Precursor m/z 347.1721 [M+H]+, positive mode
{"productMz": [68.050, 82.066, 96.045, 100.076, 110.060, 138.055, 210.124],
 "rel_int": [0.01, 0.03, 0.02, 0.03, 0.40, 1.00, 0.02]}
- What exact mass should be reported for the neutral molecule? 346.1641
- From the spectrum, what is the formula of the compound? C17H22N4O4
- Substructure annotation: amide; morpholine
- Give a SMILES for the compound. Cc1cc(CCC(=O)N2CC(C)OC(c3nc(C4CC4)no3)C2)no1
- Instrument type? Bruker timsTOF Pro 2
- CE: 40 eV
- CCS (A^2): 186.1
